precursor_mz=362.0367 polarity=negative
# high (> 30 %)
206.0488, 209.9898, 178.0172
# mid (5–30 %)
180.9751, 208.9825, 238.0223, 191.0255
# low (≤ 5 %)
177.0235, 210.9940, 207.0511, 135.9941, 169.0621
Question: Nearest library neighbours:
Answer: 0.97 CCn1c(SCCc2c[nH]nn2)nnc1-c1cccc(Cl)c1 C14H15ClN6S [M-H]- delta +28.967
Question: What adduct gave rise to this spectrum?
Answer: [M-H]-
Question: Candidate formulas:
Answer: C16H14ClN3O3S (-1.3 ppm), C9H13F4N5O2S2 (-1.9 ppm), C11H11ClF5N3O3 (+8.4 ppm), C11H20Cl2FN3OS2 (+8.5 ppm), C10H11F5N3O4P (+8.9 ppm); 135 CHNOPSFCl formulas within 10 ppm
Question: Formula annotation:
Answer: C16H14ClN3O3S
Question: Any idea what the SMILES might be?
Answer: CCn1c(SCc2cc(=O)c(O)co2)nnc1-c1ccc(Cl)cc1
Question: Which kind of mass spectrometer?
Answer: Bruker timsTOF Pro 2
Question: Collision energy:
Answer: 60 eV
Question: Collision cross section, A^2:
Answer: 185.6
